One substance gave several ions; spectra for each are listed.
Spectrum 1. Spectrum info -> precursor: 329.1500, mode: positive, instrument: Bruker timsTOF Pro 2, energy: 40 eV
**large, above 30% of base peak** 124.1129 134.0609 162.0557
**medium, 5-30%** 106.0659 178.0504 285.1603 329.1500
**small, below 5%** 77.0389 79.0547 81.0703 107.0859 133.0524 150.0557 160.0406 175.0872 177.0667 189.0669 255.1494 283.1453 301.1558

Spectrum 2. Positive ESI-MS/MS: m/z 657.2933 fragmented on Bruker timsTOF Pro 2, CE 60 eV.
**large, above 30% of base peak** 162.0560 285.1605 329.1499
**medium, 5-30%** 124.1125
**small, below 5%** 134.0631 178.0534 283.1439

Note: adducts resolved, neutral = 328.1427 from 329.1500 as [M+H]+; 328.1430 from 657.2933 as [2M+H]+.
FORMULA	C18H20N2O4
FRAGMENTS	from the [2M+H]+ precursor, 329.1499 C18H21N2O4+, 285.1605 C17H21N2O2+, 162.0560 C9H8NO2+, 124.1125 C8H14N+
SMILES	Cc1ccc2oc(C(=O)N3C(C(=O)O)CC4CCCCC43)cc2n1
